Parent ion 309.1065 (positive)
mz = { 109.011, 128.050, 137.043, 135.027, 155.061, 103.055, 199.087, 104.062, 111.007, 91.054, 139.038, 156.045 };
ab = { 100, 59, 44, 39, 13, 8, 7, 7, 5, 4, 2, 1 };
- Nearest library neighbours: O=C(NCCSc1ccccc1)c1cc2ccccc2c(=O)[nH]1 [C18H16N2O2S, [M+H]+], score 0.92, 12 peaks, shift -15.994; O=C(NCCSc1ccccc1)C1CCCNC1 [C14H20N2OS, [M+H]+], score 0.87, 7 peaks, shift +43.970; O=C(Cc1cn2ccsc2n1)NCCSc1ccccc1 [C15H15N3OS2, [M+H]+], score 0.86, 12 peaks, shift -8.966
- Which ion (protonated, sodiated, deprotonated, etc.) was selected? [M+H]+
- Enter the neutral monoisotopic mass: 308.0983
- Elemental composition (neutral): C18H16N2OS
- The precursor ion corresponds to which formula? C18H17N2OS+
- Peak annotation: 137.043 C8H9S+; 128.050 C9H6N+; 109.011 C6H5S+
- What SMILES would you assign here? O=C(NCCSc1ccccc1)c1ccc2ccccc2n1
- Chemical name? N-[2-(Phenylsulfanyl)ethyl]-2-quinolinecarboxamide
- Instrument: Bruker timsTOF Pro 2
- Energy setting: 40 eV
- Collision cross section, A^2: 170.7
